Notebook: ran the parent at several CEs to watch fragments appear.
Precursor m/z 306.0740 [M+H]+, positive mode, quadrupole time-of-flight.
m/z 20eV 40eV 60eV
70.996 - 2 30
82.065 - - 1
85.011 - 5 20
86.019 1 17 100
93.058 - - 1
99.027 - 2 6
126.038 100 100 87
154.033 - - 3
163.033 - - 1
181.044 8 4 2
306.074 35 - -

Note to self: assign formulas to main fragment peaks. 126.038 C6H8NS+
Write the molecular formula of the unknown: C14H15N3OS2
Deduced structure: n1(Cc2nc(C)c(C)s2)cnc2sc(C)c(C)c2c1=O
